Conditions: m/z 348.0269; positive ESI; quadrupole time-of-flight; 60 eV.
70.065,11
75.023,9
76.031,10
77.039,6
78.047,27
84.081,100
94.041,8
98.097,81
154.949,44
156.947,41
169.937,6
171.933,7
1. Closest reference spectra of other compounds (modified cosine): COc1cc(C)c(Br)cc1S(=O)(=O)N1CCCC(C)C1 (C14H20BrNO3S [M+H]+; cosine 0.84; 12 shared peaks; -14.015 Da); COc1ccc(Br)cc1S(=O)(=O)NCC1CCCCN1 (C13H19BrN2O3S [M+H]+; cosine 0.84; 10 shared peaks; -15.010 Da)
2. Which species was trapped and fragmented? [M+H]+
3. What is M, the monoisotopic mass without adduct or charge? 347.0191
4. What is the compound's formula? C13H18BrNO3S
5. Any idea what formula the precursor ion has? C13H19BrNO3S+
6. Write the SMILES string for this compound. COc1ccc(Br)cc1S(=O)(=O)N1CCCC(C)C1
